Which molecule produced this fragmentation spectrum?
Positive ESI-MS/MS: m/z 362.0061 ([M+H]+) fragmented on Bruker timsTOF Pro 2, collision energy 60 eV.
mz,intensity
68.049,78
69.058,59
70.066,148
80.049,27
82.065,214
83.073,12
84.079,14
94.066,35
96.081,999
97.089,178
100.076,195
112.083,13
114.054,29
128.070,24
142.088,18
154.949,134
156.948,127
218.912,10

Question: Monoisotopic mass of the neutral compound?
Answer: 360.9983
Question: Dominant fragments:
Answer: 100.076 C5H10NO+, 97.089 C6H11N+, 96.081 C6H10N+, 82.065 C5H8N+, 70.066 C4H8N+
Question: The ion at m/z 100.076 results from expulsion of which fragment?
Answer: C8H7BrO3S
Question: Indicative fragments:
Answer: 70.066 = pyrrolinium (proline/pyrrolidine immonium)
Question: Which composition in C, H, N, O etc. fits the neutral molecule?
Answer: C13H16BrNO4S
Question: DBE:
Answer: 6
Question: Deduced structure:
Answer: O=C(O)C1CCCN1CCS(=O)(=O)c1ccc(Br)cc1
